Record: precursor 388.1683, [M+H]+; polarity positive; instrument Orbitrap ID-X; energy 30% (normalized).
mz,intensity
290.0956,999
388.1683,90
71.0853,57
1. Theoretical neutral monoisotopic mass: 387.1617
2. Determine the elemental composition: C20H25N3O3S
3. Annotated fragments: 290.0956 C14H16N3O2S+, 71.0853 C5H11+
4. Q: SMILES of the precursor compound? c1cc(-c2nc(NC(=O)C(CC)CC)sc2C)cc2c1OCC(=O)N2CC
